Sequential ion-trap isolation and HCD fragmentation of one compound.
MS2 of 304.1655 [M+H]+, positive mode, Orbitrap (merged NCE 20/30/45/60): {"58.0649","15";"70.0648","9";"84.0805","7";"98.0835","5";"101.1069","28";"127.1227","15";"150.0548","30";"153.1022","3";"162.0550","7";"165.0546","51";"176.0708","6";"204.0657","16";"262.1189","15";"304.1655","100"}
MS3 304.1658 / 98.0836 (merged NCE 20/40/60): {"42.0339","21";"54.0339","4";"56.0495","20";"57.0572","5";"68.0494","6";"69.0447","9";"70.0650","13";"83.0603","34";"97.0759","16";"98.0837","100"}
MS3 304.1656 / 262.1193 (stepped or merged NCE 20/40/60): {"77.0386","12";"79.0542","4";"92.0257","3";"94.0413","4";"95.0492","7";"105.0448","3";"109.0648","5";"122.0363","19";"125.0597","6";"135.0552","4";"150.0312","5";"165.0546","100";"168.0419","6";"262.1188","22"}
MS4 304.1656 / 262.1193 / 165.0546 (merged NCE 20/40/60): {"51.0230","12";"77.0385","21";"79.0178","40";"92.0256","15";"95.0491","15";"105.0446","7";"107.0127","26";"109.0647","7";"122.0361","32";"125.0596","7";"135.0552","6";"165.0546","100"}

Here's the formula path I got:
C16H22N3O3+, minus C11H12NO3 gives C5H10N2+
C16H22N3O3+, minus C3H6 gives C13H16N3O3+
- Which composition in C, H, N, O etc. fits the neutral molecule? C16H21N3O3
- Best-matching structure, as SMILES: COc1cccc(N2C(=O)CC(N3CCN(C)CC3)C2=O)c1
